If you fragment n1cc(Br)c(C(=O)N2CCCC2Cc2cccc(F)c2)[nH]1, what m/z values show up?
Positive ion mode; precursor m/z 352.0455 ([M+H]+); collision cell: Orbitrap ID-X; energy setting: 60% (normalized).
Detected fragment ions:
66.0099: 0.13 <C4H2O+>;
67.0541: 0.04 <C5H7+>;
70.0650: 0.05 <C4H8N+>;
109.0447: 0.51 <C7H6F+>;
115.0541: 0.02 <C9H7+>;
116.9333: 0.03;
123.0603: 0.02 <C8H8F+>;
135.0603: 0.10 <C9H8F+>;
163.0918: 0.04 <C11H12F+>;
172.9345: 1.00 <C4H2BrN2O+>
